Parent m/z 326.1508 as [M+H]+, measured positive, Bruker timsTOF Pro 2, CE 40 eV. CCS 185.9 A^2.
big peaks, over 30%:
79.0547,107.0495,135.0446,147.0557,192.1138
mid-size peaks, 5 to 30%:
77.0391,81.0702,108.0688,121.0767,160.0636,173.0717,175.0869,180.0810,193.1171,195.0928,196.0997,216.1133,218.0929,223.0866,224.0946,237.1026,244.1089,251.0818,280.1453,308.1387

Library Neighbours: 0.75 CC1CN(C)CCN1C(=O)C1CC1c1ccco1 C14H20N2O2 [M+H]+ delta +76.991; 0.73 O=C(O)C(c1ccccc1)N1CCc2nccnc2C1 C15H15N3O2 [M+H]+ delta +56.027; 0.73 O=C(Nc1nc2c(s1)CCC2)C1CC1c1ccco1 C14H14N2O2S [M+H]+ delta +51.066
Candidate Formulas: C18H19N3O3 (+2.7 ppm), C15H23ClF3NO (+4.6 ppm), C15H23N3O3S (-7.7 ppm); 38 CHNOPSFCl formulas within 10 ppm
Formula: C18H19N3O3
Fragments: 192.1138 C10H14N3O+; 135.0446 C8H7O2+; 107.0495 C7H7O+
Rdbe: 11
Smiles: O=C(Nc1cccc(N2CCCNC2=O)c1)C1CC1c1ccco1
Name: 2-(furan-2-yl)-N-[3-(2-oxo-1,3-diazinan-1-yl)phenyl]cyclopropane-1-carboxamide
